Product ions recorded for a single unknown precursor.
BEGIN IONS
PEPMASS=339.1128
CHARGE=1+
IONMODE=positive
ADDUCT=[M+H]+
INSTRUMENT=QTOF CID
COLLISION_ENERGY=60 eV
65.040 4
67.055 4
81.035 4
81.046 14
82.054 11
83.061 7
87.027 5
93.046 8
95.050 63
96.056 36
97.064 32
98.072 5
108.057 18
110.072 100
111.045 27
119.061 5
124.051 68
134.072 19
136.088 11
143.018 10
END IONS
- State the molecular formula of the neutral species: C14H18N4O4S
- In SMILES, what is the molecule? Cc1cc(S(=O)(=O)NC2CCN(c3ccn(C)n3)C2=O)c(C)o1
